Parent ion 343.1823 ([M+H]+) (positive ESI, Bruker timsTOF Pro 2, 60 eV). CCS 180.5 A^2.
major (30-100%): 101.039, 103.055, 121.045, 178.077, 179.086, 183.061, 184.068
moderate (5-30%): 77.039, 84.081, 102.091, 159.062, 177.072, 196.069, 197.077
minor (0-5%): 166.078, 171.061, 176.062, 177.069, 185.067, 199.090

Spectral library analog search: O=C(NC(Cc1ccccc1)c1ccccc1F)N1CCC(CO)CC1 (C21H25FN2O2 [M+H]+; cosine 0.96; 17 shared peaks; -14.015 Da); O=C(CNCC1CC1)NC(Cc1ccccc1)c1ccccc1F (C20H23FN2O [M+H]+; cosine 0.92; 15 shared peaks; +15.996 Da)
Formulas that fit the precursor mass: C20H23FN2O2 (+2.0 ppm), C12H22N8O4 (-4.0 ppm), C15H24ClFN6 (+4.5 ppm); 47 CHNOPSFCl formulas within 10 ppm
Proposed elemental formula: C20H23FN2O2
Write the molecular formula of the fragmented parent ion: C20H24FN2O2+
Structure, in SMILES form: OCC1CCN(C(=O)NC(Cc2ccccc2)c2ccccc2F)C1
